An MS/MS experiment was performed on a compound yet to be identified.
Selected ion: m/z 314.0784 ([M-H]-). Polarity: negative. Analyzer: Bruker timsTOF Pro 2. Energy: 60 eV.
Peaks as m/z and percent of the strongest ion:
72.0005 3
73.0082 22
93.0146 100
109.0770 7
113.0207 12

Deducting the [M-H]- adduct from the precursor gives 314.0784 + 1.0073 = 315.0857 Da.
Formula: C13H15F2N3O2S, +1.2 ppm, RDBE 7 (one of 52 candidates at 10 ppm).
Product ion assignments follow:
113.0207 C6H3F2-, loss of C7H11N3O2S
109.0770 C6H9N2-, loss of C7H5F2NO2S
93.0146 C6H2F-, loss of C7H12FN3O2S
73.0082 C6H-, loss of C7H13F2N3O2S
72.0005 C6-, loss of C7H14F2N3O2S
Candidate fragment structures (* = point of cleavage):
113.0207 *c1cc(F)ccc1F
109.0770 *c1cn(C(C)C)cn1
Confirmed: c1nc(S(=O)(=O)NCc2cc(F)ccc2F)cn1C(C)C (C13H15F2N3O2S).
